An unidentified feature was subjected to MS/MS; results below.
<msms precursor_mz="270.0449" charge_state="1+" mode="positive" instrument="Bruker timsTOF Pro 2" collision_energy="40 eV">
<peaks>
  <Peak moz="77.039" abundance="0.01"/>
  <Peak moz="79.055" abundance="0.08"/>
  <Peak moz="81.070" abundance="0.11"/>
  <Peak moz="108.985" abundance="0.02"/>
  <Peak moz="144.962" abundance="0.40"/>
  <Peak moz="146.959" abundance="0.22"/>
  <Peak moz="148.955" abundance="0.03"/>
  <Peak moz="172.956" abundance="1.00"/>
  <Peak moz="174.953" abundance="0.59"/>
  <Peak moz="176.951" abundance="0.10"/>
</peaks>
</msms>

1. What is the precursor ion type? [M+H-H2O]+
2. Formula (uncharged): C13H15Cl2NO2
3. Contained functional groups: amide, alcohol, benzene ring, piperidine, aryl chloride
4. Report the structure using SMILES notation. CC1(O)CCN(C(=O)c2cc(Cl)cc(Cl)c2)CC1
